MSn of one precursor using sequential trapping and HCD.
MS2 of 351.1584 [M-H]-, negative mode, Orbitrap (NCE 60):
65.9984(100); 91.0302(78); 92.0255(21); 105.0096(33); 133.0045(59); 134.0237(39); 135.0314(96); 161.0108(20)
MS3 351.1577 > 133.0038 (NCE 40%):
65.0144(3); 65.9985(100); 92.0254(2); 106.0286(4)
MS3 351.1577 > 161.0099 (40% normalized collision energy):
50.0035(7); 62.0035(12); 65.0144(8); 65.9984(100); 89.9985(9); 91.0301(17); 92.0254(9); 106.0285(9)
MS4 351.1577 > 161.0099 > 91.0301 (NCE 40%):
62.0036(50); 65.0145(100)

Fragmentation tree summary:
C18H19N6O2- -(C12H18N2)-> C6HN4O2-
{"formula": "C18H20N6O2", "smiles": "Cc1cccc(N2CCN(C(=O)c3[nH]nc4c(=O)[nH]cnc34)CC2)c1C"}
